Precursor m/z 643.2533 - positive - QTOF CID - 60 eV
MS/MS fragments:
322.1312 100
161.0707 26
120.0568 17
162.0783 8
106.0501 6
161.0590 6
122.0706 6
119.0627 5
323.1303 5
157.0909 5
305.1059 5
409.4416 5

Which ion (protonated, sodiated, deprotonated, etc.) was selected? [2M+H]+. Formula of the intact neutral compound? C17H15N5O2. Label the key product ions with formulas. 322.1312 C17H16N5O2+, 161.0707 C9H9N2O+, 120.0568 C6H6N3+. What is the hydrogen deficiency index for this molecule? 13. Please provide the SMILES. Cc1[nH]c(=O)c(C#N)c(C)c1CCc1nc(-c2ccccn2)no1. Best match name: 4,6-dimethyl-2-oxo-5-{2-[3-(pyridin-2-yl)-1,2,4-oxadiazol-5-yl]ethyl}-1,2-dihydropyridine-3-carbonitrile.
